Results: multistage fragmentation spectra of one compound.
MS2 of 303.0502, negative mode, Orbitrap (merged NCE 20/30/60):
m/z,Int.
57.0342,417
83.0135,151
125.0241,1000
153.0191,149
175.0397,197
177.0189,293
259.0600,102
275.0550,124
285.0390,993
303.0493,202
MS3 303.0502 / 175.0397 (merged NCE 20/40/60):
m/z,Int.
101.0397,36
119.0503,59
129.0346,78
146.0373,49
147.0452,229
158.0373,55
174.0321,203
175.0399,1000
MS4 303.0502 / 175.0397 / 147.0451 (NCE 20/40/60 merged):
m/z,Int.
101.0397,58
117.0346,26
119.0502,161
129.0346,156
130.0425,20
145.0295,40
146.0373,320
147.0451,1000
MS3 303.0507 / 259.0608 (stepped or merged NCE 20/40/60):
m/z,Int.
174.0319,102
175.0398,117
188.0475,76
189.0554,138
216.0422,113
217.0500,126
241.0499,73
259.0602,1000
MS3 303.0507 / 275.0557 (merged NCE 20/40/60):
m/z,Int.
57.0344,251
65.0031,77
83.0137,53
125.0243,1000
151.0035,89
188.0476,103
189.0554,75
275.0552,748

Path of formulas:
C15H11O7-, minus CO2 gives C14H11O5-
C15H11O7-, minus CO gives C14H11O6-
Q: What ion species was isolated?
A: [M-H]-
Q: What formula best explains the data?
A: C15H12O7
Q: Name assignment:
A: Taxifolin
Q: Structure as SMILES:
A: O=C1c2c(O)cc(O)cc2OC(c2ccc(O)c(O)c2)C1O
Q: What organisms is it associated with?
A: Silybum marianum, Pinus sylvestris, Acacia mearnsii, among others
